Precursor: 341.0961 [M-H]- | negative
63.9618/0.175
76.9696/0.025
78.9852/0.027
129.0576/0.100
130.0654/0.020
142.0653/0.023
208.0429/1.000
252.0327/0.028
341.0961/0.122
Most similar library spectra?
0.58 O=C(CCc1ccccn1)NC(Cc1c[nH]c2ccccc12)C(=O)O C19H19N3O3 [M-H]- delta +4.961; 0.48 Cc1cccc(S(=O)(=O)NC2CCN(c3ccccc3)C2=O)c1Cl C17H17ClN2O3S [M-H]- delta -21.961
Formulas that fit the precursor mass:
C18H18N2O3S (-1.3 ppm), C15H16F2N2O5 (+1.9 ppm), C10H20ClFN6O2S (-2.1 ppm), C18H21ClF2S (+3.9 ppm); 45 CHNOPSFCl formulas within 5 ppm
Chemical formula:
C18H18N2O3S
Peak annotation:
208.0429 C10H10NO2S-, 129.0576 C9H7N-, 63.9618 O2S-
Molecular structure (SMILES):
Cc1ccc(NC(=O)CS(=O)(=O)c2cn(C)c3ccccc23)cc1
MS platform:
Orbitrap ID-X
Collision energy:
stepped or merged NCE 15/20/60
